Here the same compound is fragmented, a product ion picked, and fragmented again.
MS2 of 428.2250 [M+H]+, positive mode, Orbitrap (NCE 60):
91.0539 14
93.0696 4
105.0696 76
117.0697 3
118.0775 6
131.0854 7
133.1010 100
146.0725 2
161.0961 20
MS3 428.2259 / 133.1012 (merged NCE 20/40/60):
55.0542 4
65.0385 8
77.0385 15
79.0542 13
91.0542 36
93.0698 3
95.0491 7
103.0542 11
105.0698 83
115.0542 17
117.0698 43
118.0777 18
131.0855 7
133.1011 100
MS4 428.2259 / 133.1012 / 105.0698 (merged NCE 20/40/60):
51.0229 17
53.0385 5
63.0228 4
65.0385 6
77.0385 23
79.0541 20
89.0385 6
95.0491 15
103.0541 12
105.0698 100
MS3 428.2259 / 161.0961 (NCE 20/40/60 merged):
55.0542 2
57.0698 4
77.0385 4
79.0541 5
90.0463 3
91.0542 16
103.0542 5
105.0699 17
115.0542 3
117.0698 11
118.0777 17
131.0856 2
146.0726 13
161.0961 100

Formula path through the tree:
C25H34NO3S+, minus C15H21NO3S gives C10H13+, minus C2H4 gives C8H9+
C25H34NO3S+, minus C14H21NO2S gives C11H13O+
FORMULA	C25H33NO3S
NAME	4-tert-butyl-N-(1,1-dioxidotetrahydrothiophen-3-yl)-N-[4-(propan-2-yl)benzyl]benzamide
SMILES	CC(C)c1ccc(CN(C(=O)c2ccc(C(C)(C)C)cc2)C2CCS(=O)(=O)C2)cc1
